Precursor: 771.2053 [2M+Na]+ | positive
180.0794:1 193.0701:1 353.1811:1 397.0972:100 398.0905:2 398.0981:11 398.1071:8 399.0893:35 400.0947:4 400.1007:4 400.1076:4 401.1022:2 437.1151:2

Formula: C16H23ClN2O4S
Instrument: Bruker timsTOF Pro 2
Collision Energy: 20/40/60 eV combined
Ccs: 264.8
